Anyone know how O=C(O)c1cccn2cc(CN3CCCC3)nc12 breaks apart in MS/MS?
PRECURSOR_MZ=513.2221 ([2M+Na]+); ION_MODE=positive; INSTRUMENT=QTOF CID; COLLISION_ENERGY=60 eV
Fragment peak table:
STRONG (30-100%): 153.043. MEDIUM (5-30%): 197.033 175.052 163.053.
